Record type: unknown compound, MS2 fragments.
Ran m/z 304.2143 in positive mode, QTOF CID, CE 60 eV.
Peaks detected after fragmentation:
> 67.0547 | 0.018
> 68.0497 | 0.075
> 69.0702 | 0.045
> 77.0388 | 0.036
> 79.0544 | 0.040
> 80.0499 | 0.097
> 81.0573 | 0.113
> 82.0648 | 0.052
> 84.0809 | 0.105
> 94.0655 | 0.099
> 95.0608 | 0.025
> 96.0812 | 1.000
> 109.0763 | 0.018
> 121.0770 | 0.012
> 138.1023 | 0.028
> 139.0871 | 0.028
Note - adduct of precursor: [M+H]+. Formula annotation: C16H25N5O. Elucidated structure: Cc1cnn(CC2CCCN2Cc2noc(CC(C)C)n2)c1.
